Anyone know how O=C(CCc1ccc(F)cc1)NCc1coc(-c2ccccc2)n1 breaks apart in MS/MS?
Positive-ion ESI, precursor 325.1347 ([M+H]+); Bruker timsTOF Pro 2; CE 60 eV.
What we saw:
mz = 103.0545 109.0452 77.0386 130.0658 105.0336 123.0607 83.0292
norm. int. = 100 28 23 8 8 5 3
annotation = [C8H7+] [C7H6F+] [C6H5+] - - [C8H8F+] -
